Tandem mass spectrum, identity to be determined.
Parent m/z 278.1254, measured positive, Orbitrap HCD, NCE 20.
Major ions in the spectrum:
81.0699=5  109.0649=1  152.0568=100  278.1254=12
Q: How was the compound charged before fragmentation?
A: [M+H]+
Q: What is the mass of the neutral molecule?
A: 277.1175
Q: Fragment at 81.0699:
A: C6H9+
Q: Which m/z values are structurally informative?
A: 152.0568 = protonated guanine
Q: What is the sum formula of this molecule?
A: C12H15N5O3
Q: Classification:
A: Nucleoside and nucleotide analogues
Q: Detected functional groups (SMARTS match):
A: alcohol, imidazole, pyrimidine
Q: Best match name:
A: Entecavir
Q: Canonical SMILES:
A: C=C1C(CO)C(O)CC1n1cnc2c(=O)nc(N)[nH]c21
